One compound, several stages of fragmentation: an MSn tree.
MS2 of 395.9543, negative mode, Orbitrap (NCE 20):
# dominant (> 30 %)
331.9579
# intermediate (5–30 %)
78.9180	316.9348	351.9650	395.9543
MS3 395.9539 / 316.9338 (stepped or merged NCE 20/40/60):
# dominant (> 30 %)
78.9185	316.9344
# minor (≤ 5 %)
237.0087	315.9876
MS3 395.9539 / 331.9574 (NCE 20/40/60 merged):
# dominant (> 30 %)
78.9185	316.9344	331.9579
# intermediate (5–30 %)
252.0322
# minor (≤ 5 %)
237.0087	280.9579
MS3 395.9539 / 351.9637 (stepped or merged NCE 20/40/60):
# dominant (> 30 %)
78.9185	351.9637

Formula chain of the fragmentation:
C15H9BrClFN3O2-, minus C2H4FO2 gives C13H5BrClN3-
C15H9BrClFN3O2-, minus CHFO2 gives C14H8BrClN3-
C15H9BrClFN3O2-, minus CO2 gives C14H9BrClFN3-
{"adduct": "[M-H]-", "formula": "C15H10BrClFN3O2", "class": "Benzene and substituted derivatives / Benzoic acids and derivatives", "smiles": "Cn1cnc2c(F)c(Nc3ccc(Br)cc3Cl)c(C(=O)O)cc21"}
